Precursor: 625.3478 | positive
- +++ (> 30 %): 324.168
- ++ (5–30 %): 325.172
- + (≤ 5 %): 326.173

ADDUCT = [2M+Na]+
FORMULA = C17H23N3O2
FRAGMENTS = 324.168 C17H23N3NaO2+
RDBE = 8
INSTRUMENT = Bruker timsTOF Pro 2
COLLISION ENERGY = 20/40/60 eV combined
CCS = 245.4
